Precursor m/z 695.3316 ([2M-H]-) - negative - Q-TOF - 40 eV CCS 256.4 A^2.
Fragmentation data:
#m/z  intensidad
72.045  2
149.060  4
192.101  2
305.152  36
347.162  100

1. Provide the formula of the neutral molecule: C18H24N2O5
2. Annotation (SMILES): CC(=O)N(CC(=O)O)CC1CN(C(=O)c2ccccc2CC)CCO1
3. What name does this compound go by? 2-(N-{[4-(2-ethylbenzoyl)morpholin-2-yl]methyl}acetamido)acetic acid
